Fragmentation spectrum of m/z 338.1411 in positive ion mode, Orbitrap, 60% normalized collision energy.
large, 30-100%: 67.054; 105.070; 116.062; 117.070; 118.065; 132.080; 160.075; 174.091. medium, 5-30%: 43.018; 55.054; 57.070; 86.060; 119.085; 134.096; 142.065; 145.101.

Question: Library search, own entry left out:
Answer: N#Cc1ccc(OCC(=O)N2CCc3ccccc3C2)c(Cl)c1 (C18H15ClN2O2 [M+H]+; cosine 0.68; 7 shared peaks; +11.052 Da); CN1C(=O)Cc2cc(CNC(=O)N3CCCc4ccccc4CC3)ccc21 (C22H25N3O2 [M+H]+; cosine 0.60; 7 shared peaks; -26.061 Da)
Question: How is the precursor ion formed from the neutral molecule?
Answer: [M+H]+
Question: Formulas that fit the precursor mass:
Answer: C18H24FNS2 (+1.2 ppm), C12H21ClF5N3 (-1.8 ppm), C17H23NO4S (-2.8 ppm); 26 CHNOPSFCl formulas within 5 ppm
Question: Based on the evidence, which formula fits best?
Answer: C17H23NO4S
Question: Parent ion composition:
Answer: C17H24NO4S+
Question: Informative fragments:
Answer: 57.070 = butyl cation
Question: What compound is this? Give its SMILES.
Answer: CC(C(=O)N1CCc2ccccc2C1)S(=O)(=O)C1CCOCC1
